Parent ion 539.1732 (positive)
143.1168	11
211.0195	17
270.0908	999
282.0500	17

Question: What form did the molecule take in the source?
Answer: [2M+H]+
Question: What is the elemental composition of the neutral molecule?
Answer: C11H15N3O3S
Question: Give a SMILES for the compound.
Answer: CC(C)N1CCN(C(=O)c2csc(=O)[nH]2)CC1=O
Question: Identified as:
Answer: 4-(2-oxo-2,3-dihydro-1,3-thiazole-4-carbonyl)-1-(propan-2-yl)piperazin-2-one
Question: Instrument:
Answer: Bruker timsTOF Pro 2
Question: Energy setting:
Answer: 20 eV
Question: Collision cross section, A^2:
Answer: 214.1
